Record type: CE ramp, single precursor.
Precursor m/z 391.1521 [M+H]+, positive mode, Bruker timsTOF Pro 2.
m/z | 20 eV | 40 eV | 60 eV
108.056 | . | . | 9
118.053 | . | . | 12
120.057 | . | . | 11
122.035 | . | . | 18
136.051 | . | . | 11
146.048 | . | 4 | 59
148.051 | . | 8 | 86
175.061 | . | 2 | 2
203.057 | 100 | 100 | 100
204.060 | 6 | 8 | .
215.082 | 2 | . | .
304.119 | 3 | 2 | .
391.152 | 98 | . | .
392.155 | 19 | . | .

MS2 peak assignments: 203.057 C9H7N4O2+, 148.051 C7H6N3O+, 136.051 C6H6N3O+, 122.035 C5H4N3O+, 120.057 C6H6N3+
Candidate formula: C20H18N6O3
Structural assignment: Cc1c(C(=O)N2CCOC(c3cccc(C#N)c3)C2)cnn1-c1ccc(=O)[nH]n1
